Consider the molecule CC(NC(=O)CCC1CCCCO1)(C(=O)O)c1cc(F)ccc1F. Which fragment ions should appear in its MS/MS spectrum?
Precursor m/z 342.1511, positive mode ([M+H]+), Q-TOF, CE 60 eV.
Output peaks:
m/z | int | annotation
81.0707 | 100 | C6H9+
139.0361 | 56 | C8H5F2+
85.0293 | 55 | C4H5O2+
95.0861 | 52 | C7H11+
97.0653 | 48 | C6H9O+
79.0550 | 46 | 
156.0626 | 34 | C8H8F2N+
123.0808 | 21 | C8H11O+
67.0553 | 20 | C5H7+
93.0704 | 18 | C7H9+
77.0391 | 16 | C6H5+
157.0463 | 9 | C8H7F2O+
119.0296 | 9 | C8H4F+
99.0810 | 7 | C6H11O+
71.0499 | 6 | C4H7O+
115.0360 | 5 | C6H5F2+
81.0349 | 5 | 
105.0703 | 5 | C8H9+
65.0393 | 5 | 
147.0350 | 4 | 
CCS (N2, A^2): 177.0
